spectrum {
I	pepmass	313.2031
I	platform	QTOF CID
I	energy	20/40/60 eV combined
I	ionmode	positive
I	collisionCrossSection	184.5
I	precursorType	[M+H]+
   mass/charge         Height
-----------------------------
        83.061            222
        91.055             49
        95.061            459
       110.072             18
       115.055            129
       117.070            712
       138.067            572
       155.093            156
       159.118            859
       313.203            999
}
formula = C18H24N4O
rdbe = 9
groups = urea, benzene ring, pyrazole
smiles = CC(C)c1ccc2c(c1)C(NC(=O)NCc1ccnn1C)CC2
